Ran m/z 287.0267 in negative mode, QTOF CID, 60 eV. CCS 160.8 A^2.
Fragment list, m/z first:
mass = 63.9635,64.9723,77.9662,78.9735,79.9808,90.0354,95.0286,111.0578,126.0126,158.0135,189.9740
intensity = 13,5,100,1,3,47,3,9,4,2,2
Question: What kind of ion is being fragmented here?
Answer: [M-H]-
Question: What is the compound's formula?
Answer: C11H13ClN2O3S
Question: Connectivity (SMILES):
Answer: CN1CC(NS(=O)(=O)c2ccccc2Cl)CC1=O
